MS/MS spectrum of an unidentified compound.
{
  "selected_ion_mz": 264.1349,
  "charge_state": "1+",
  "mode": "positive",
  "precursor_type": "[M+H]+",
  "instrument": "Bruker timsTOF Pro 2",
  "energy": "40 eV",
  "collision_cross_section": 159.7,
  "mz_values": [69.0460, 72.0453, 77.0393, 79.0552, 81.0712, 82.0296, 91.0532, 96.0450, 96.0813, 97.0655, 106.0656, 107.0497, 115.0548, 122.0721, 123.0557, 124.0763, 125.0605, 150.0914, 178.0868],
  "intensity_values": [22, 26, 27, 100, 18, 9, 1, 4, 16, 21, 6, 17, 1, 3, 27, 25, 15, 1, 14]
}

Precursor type [M+H]+; M(neutral) = 264.1349 - 1.0073 = 263.1276 Da.
Only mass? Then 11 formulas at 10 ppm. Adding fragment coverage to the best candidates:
C10H18FN3O4 -1.9 ppm, 72%
C13H17N3O3 +2.4 ppm, 100%
C8H18ClN7O +5.7 ppm, 72%
C7H18N7O2P +6.3 ppm, 100%
Tie-break: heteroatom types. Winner C13H17N3O3 (+2.4 ppm, RDBE 7); runner-up C7H18N7O2P needs more element kinds.
Observed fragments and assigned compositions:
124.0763 C7H10NO+, loss of C6H8N2O2
123.0557 C6H7N2O+, loss of C7H11NO2
97.0655 C6H9O+, loss of C7H9N3O2
79.0552 C6H7+, loss of C7H11N3O3
77.0393 C6H5+, loss of C7H13N3O3
72.0453 C3H6NO+, loss of C10H12N2O2
69.0460 C3H5N2+, loss of C10H13NO3
This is rac-(1R,3R,5R)-3-[3-(1H-pyrazol-1-yl)propanamido]bicyclo[3.1.0]hexane-1-carboxylic acid (C13H17N3O3): C(Cn1cccn1)C(=O)NC1CC2CC2(C(=O)O)C1
